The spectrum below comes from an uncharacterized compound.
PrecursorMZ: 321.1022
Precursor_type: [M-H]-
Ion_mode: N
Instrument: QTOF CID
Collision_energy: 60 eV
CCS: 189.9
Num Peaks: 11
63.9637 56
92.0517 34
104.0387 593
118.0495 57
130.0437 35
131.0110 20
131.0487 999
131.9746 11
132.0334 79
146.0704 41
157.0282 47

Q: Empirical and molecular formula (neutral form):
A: C14H18N4O3S
Q: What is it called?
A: 2-methyl-4-[4-(1-methyl-1H-pyrazol-4-yl)-1H-pyrrole-3-carbonyl]-1lambda6-thiomorpholine-1,1-dione
Q: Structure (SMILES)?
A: n1(C)cc(-c2c[nH]cc2C(=O)N2CCS(=O)(=O)C(C)C2)cn1
